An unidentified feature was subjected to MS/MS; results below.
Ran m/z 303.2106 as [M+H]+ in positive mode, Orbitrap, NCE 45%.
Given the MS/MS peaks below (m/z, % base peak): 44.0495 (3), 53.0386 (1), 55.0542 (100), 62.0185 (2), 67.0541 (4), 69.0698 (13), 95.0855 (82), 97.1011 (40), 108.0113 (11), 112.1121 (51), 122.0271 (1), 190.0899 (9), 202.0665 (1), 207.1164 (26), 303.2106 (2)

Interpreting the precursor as [M+H]+ gives M = 303.2106 - 1.0073, i.e. 302.2033 Da.
6 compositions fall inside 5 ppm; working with C15H30N2O2S (+1.7 ppm; RDBE 2).
With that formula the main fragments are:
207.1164 C8H19N2O2S+, loss of C7H12
190.0899 C8H16NO2S+, loss of C7H15N
112.1121 C7H14N+, loss of C8H17NO2S
108.0113 C2H6NO2S+, loss of C13H25N
97.1011 C7H13+, loss of C8H18N2O2S
95.0855 C7H11+, loss of C8H20N2O2S
69.0698 C5H9+, loss of C10H22N2O2S
67.0541 C5H7+, loss of C10H24N2O2S
55.0542 C4H7+, loss of C11H24N2O2S
Formula C15H30N2O2S - structure C1CCCC1C(C)NCC1CCCCC1NS(C)(=O)=O.
